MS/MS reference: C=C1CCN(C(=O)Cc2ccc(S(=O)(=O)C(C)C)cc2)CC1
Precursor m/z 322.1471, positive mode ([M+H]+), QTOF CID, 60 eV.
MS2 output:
- 77.0392:20
- 79.0546:23
- 81.0577:9
- 81.0702:9
- 82.0653:9
- 89.0391:28
- 90.0469:75
- 91.0548:89
- 95.0497:28
- 96.0813:31
- 98.0971:25
- 104.0623:9
- 107.0497:100
- 124.0767:8
- 129.0699:8
- 131.0498:12
- 143.0864:9
- 165.0009:8
- 215.1312:27
Ion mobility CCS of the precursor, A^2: 183.7
